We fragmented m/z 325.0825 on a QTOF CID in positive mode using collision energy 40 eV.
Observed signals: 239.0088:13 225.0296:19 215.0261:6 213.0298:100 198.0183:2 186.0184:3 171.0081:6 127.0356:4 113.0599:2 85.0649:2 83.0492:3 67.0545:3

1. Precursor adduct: [M+H]+
2. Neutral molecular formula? C15H14F2N2O2S
3. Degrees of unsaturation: 9
4. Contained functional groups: amide; benzene ring; thiazole; aryl fluoride
5. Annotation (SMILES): CC1CC(C(=O)Nc2nc(-c3cc(F)ccc3F)cs2)CO1
6. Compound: N-[4-(2,5-difluorophenyl)-1,3-thiazol-2-yl]-5-methyloxolane-3-carboxamide
